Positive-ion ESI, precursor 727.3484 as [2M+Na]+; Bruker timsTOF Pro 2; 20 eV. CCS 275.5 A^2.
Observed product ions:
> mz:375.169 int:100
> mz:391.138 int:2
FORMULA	C21H24N2O3
FRAGMENTS	375.169 C21H24N2NaO3+
